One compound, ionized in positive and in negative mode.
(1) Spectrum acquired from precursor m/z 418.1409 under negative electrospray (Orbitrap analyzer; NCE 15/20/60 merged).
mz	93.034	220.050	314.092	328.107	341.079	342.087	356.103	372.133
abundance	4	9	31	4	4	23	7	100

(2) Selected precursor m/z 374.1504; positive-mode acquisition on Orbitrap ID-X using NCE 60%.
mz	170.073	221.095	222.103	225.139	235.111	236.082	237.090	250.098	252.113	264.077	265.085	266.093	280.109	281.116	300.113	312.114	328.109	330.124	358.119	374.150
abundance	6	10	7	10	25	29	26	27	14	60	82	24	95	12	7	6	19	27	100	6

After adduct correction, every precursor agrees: 373.1427 from 418.1409 as [M+HCOO]-, 373.1431 from 374.1504 as [M+H]+.
Question: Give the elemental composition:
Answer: C22H19N3O3
Question: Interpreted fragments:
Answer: from the [M+HCOO]- precursor, 356.103 C21H14N3O3-; 342.087 C20H12N3O3-; 314.092 C19H12N3O2-; 93.034 C6H5O-
Question: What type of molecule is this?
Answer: Diphenylethers
Question: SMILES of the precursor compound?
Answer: COc1cc2ncnc(Nc3ccc(Oc4ccccc4)cc3)c2cc1OC
